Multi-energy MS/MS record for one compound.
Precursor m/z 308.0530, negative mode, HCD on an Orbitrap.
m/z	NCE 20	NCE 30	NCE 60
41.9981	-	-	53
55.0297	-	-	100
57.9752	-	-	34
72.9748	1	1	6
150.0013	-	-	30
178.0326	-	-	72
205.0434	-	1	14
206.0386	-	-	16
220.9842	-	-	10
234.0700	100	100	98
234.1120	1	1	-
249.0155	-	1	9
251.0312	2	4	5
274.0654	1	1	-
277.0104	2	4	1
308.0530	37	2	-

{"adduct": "[M-H]-", "fragments": "205.0434 C10H9N2OS-; 57.9752 CNS-; 41.9981 CNO-", "formula": "C13H15N3O2S2", "smiles": "CNC(=O)CSc1nc2sc3c(c2c(=O)[nH]1)CCCC3", "name": "N-methyl-2-[(4-oxo-5,6,7,8-tetrahydro-3H-[1]benzothiolo[2,3-d]pyrimidin-2-yl)sulfanyl]acetamide"}
